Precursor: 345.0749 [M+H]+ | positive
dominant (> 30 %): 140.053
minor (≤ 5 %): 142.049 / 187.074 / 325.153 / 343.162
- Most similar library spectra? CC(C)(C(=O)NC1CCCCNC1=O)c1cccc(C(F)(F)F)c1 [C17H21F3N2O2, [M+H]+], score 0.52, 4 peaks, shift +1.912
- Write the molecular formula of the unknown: C14H17FN2O3S2
- Which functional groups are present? methoxy; sulfonamide; benzene ring; thiazole; aryl fluoride
- Propose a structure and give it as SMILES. COc1cc(S(=O)(=O)NC(C)(C)c2ncc(C)s2)ccc1F
- Instrument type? Bruker timsTOF Pro 2
- Energy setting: 20 eV
- Collision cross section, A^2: 175.5
